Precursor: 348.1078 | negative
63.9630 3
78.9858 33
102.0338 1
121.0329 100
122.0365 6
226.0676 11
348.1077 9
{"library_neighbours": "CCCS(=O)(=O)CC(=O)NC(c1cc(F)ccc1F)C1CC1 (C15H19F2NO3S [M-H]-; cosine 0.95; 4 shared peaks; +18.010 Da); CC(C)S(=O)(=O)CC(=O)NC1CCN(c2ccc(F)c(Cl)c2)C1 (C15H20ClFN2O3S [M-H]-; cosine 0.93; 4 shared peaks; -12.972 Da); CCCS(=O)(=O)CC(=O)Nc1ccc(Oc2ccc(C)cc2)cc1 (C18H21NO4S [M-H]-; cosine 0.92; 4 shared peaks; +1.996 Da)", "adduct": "[M-H]-", "formula": "C18H20FNO3S", "smiles": "CC(C)S(=O)(=O)CC(=O)NC(c1ccccc1)c1cccc(F)c1", "instrument": "Bruker timsTOF Pro 2", "collision_energy": "20 eV", "ccs": "181.8"}
